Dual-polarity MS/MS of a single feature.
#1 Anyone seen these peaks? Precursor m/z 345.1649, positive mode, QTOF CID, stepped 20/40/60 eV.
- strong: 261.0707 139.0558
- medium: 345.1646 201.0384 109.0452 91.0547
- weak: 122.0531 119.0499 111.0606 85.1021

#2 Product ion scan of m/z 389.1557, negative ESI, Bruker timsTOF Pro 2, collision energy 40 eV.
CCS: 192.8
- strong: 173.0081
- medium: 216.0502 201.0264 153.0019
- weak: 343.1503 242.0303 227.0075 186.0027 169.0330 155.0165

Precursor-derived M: 344.1576 from 345.1649 as [M+H]+, 344.1575 from 389.1557 as [M+HCOO]-.
Question: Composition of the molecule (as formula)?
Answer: C16H25FN2O3S
Question: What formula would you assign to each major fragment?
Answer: from the [M+HCOO]- precursor, 242.0303 C10H9FNO3S-, 216.0502 C9H11FNO2S-, 173.0081 C7H6FO2S-, 155.0165 C7H7O2S-, 153.0019 C7H5O2S-
Question: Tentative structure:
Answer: CCC(C)(CC)NC(=O)NC(C)c1ccc(S(C)(=O)=O)c(F)c1
